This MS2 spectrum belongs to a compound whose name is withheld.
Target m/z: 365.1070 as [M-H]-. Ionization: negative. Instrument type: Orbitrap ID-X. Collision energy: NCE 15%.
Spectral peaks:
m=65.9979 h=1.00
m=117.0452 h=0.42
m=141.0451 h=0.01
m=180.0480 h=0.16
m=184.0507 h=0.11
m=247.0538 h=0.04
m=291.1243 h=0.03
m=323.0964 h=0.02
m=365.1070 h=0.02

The [M-H]- assignment implies a neutral mass of 365.1070 + 1.0073 = 366.1143 Da.
Taking C19H18N4O2S from the 59 candidates at 5 ppm (-2.1 ppm error, RDBE 13).
Sub-formulas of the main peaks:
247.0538 C12H11N2O2S-, loss of C7H6N2
184.0507 C10H6N3O-, loss of C9H11NOS
180.0480 C9H10NOS-, loss of C10H7N3O
Q: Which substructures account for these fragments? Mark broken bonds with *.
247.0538 *C(=O)CSc1nc(=O)cc(*)n1-c1ccccc1
184.0507 *c1nc(=O)cc(N)n1-c1ccccc1
180.0480 *SCC(=O)Nc1ccc(C)cc1
What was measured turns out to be c1cccc(-n2c(N)cc(=O)nc2SCC(=O)Nc2ccc(C)cc2)c1, i.e. C19H18N4O2S.
